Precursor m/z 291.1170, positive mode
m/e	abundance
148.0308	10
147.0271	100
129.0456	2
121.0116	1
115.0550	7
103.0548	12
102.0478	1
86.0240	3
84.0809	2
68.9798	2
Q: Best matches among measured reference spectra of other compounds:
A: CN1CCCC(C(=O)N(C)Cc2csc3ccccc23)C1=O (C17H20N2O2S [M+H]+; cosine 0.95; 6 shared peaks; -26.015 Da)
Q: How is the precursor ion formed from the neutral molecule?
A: [M+H]+
Q: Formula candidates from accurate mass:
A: C15H15F5 (+1.1 ppm), C15H18N2O2S (+2.8 ppm), C10H18F4N2OS (+7.3 ppm), C12H22N2O2S2 (-8.8 ppm); 38 CHNOPSFCl formulas within 10 ppm
Q: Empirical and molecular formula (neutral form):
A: C15H18N2O2S
Q: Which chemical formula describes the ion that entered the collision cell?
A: C15H19N2O2S+
Q: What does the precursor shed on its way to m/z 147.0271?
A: C6H12N2O2
Q: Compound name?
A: N-[(1-benzothiophen-2-yl)methyl]-4-hydroxy-2-methylpyrrolidine-1-carboxamide
Q: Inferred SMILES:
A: C1(O)CC(C)N(C(=O)NCc2cc3ccccc3s2)C1
Q: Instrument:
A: Bruker timsTOF Pro 2
Q: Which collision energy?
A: 60 eV
Q: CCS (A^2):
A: 169.0
